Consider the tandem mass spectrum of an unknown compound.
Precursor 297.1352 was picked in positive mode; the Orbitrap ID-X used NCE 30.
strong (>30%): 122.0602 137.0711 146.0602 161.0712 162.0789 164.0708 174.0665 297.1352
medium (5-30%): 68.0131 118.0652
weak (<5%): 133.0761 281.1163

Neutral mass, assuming [M+H]+: 297.1352 - 1.0073 = 296.1279 Da.
Within 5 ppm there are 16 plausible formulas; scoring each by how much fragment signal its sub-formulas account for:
C13H17FN4O3 -1.8 ppm, 99%
C16H16N4O2 +2.0 ppm, 100%
C14H21N2O3P -3.6 ppm, 87%
In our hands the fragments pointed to C16H16N4O2: +2.0 ppm, RDBE 11.
Here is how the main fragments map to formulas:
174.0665 C9H8N3O+, loss of C7H9NO
162.0789 C9H10N2O+, loss of C7H7N2O
161.0712 C9H9N2O+, loss of C7H8N2O
146.0602 C9H8NO+, loss of C7H9N3O
137.0711 C7H9N2O+, loss of C9H8N2O
122.0602 C7H8NO+, loss of C9H9N3O
118.0652 C8H8N+, loss of C8H9N3O2
For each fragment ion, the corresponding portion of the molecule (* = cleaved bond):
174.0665 *N=Nc1ccc2c(c1)CCC(=O)N2
146.0602 *c1ccc2c(c1)CCC(=O)N2
137.0711 *N=Nc1cc(C)c(O)cc1*
122.0602 *c1cc(C)c(O)cc1N
Result: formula C16H16N4O2, SMILES Cc1cc(N=Nc2ccc3c(c2)CCC(=O)N3)c(N)cc1O
Be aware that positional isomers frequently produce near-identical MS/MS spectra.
